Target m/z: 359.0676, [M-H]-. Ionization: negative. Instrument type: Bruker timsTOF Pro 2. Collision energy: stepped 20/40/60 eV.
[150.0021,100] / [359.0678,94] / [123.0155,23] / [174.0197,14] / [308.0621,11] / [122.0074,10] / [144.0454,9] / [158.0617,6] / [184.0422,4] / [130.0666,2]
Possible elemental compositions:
C18H14F2N2O2S (+1.3 ppm), C23H11F3O (-3.7 ppm), C20H12F4O2 (-6.8 ppm); 142 CHNOPSFCl formulas within 10 ppm
Chemical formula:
C18H14F2N2O2S
Assign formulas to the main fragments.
308.0621 C17H12N2O2S-; 174.0197 C7H6F2NS-; 150.0021 C7H4NOS-
Elucidated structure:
C(F)(F)Sc1ccc(NC(=O)CN2C(=C)c3ccccc3C2=O)cc1
Proper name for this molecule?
N-{4-[(difluoromethyl)sulfanyl]phenyl}-2-(1-methylidene-3-oxo-2,3-dihydro-1H-isoindol-2-yl)acetamide
